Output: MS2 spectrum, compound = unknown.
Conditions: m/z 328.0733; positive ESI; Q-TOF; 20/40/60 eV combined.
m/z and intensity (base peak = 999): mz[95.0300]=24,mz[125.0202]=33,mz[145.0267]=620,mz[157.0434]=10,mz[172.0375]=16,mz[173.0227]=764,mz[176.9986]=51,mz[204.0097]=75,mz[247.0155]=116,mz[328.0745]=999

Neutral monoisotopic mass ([M+H]+): 328.0733 - 1.0073 = 327.0660 Da
77 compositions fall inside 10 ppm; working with C14H12F3N3OS (+2.2 ppm; RDBE 9).
Sub-formulas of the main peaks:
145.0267 C7H4F3+, loss of C7H9N3OS
125.0202 C7H3F2+, loss of C7H10FN3OS
Which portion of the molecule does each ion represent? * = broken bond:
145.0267 *c1ccc(C(F)F)c(F)c1
What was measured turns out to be CC1(c2nsc(NC(=O)c3ccc(C(F)F)c(F)c3)n2)CC1, i.e. C14H12F3N3OS.
